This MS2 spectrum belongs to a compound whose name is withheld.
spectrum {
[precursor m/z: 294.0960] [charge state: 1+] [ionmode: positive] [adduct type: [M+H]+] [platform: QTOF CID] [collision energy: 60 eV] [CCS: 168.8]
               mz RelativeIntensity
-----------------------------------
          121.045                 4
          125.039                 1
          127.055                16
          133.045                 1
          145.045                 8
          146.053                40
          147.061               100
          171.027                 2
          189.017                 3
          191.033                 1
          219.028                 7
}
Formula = C15H16FNO2S
Name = 5-(4-fluorophenyl)-N-(2-hydroxyethyl)-N,4-dimethylthiophene-2-carboxamide
Smiles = Cc1cc(C(=O)N(C)CCO)sc1-c1ccc(F)cc1
